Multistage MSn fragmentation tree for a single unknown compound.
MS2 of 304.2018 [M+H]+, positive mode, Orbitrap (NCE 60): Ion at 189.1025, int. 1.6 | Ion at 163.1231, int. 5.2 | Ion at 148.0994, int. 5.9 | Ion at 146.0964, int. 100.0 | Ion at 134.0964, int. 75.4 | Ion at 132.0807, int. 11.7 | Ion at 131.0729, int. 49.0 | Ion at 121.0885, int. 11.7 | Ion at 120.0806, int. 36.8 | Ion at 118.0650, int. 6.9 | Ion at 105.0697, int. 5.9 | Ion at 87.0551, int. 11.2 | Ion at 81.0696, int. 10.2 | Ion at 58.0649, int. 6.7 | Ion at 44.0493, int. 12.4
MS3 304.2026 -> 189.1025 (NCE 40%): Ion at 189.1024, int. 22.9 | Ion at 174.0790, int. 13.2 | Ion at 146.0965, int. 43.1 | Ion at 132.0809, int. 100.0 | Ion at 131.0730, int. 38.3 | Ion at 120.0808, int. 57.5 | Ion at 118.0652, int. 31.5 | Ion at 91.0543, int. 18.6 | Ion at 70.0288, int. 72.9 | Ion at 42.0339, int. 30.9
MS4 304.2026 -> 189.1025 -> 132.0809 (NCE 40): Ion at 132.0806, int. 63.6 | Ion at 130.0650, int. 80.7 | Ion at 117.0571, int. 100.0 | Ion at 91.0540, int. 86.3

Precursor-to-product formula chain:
C17H26N3O2+ -(C6H13NO)-> C11H13N2O+ -(C2H3NO)-> C9H10N+
MolecularFormula: C17H25N3O2
In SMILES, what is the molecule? CN1CCN(C(=O)NC2CCC(O)CC2)Cc2ccccc21
